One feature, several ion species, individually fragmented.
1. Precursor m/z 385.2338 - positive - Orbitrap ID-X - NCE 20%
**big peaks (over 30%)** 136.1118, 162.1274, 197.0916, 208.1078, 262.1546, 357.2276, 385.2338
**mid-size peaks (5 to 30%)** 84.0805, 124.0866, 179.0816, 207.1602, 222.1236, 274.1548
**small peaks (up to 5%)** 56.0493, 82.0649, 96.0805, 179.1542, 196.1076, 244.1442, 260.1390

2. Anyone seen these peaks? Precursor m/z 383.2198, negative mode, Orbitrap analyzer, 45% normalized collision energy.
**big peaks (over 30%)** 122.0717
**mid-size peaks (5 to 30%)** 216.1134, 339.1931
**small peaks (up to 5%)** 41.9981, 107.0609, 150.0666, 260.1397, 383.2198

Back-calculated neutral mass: 384.2265 from 385.2338 as [M+H]+; 384.2271 from 383.2198 as [M-H]-.
{"formula": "C20H28N6O2", "fragments": "from the [M-H]- precursor, 339.1931 C18H23N6O-, 260.1397 C14H18N3O2-, 216.1134 C12H14N3O-, 122.0717 C6H8N3-", "smiles": "CC1Cc2c(C(=O)N3CCC(n4nnc5c4CCCC5)CC3)n[nH]c2C(C)O1"}
